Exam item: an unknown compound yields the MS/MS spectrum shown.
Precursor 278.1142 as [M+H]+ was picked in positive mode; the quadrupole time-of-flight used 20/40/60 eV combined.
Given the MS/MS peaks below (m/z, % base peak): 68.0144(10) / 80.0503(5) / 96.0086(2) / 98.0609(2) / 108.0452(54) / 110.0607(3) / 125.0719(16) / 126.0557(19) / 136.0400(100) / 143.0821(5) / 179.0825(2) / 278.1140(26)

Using [M+H]+, the arithmetic 278.1142 - 1.0073 gives 277.1069 Da for M.
With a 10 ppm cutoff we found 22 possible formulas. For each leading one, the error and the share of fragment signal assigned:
C13H15N3O4 +2.4 ppm, 96%
C13H16ClN5 -9.0 ppm, 73%
C12H18F2NO2P +9.4 ppm, 89%
m/z 143.0821 fits C6H11N2O2+ from C13H15N3O4 but has no sub-formula in C12H18F2NO2P.
Given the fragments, C13H15N3O4 is the most plausible formula (+2.4 ppm; RDBE 8).
How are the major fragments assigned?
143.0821 C6H11N2O2+, loss of C7H5NO2
136.0400 C7H6NO2+, loss of C6H10N2O2
126.0557 C6H8NO2+, loss of C7H8N2O2
125.0719 C6H9N2O+, loss of C7H7NO3
110.0607 C6H8NO+, loss of C7H8N2O3
108.0452 C6H6NO+, loss of C7H10N2O3
80.0503 C5H6N+, loss of C8H10N2O4
68.0144 C3H2NO+, loss of C10H14N2O3
Fragmentation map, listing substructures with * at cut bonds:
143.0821 *NCCN1C(=O)CCC1=O
136.0400 *C(=O)c1conc1C1CC1
126.0557 *CCN1C(=O)CCC1=O
110.0607 *c1conc1C1CC1
Note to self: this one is O=C(NCCN1C(=O)CCC1=O)c1conc1C1CC1, C13H15N3O4.
